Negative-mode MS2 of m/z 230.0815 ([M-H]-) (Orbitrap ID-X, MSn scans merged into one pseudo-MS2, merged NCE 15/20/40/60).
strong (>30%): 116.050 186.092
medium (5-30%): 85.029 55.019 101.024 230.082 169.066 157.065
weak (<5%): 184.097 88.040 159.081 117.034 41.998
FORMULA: C13H13NO3
SMILES: O=C(O)C1(C(=O)N2Cc3ccccc3C2)CC1
